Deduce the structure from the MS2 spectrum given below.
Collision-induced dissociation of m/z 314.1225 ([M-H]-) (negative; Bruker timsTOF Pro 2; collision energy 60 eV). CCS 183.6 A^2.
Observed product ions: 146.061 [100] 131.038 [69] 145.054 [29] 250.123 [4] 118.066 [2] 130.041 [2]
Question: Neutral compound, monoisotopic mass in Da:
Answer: 315.1293
Question: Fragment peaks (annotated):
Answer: 250.123 C17H16NO-; 146.061 C9H8NO-; 145.054 C9H7NO-; 131.038 C8H5NO-
Question: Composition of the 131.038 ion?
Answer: C8H5NO-
Question: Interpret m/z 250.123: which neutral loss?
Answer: CH4OS
Question: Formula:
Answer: C18H21NO2S
Question: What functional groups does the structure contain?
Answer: amide; benzene ring
Question: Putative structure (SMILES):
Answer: Cc1ccc(CC(=O)Nc2cccc(CS(C)=O)c2C)cc1
Question: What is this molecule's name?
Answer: N-[3-(methanesulfinylmethyl)-2-methylphenyl]-2-(4-methylphenyl)acetamide
